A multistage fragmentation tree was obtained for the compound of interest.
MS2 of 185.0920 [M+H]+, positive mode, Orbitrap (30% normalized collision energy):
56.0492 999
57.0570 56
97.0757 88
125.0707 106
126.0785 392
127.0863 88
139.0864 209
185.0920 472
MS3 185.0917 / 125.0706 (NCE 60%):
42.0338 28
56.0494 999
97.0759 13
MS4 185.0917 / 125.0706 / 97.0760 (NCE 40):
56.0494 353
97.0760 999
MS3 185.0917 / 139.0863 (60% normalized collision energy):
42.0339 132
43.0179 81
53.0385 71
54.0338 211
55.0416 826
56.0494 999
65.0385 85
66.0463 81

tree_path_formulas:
C8H13N2O3+, minus C2H4O2 gives C6H9N2O+, minus CO gives C5H9N2+
C8H13N2O3+, minus CH2O2 gives C7H11N2O+
FORMULA: C8H12N2O3
SMILES: Cc1c(OCC(=O)O)c(C)nn1C
